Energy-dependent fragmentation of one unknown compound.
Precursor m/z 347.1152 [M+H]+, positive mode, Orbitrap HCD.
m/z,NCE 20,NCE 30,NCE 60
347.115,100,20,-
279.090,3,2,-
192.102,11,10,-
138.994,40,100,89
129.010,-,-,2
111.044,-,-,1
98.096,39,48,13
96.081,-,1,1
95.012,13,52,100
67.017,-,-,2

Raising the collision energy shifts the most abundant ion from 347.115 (C18H20ClN2O3+) to 95.012 (C5H3O2+).
Assigned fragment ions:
192.102 C11H14NO2+; 138.994 C7H4ClO+; 98.096 C6H12N+; 95.012 C5H3O2+
Assigned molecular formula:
C18H19ClN2O3
Predicted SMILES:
O=C(NCC1CCN(C(=O)c2ccoc2)CC1)c1ccccc1Cl
